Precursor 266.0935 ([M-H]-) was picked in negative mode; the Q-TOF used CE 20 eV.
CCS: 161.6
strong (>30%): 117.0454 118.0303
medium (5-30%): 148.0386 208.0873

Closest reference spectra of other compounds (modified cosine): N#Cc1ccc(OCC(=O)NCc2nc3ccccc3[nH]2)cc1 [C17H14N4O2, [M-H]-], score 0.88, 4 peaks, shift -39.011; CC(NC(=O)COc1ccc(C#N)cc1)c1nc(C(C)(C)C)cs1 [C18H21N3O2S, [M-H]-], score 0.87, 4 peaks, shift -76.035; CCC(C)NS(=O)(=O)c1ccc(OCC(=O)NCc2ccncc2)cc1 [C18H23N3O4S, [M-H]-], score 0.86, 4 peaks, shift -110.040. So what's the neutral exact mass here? 267.1008. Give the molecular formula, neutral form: C15H13N3O2. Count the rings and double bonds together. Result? 11. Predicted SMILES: N#Cc1ccccc1OCC(=O)NCc1cccnc1.
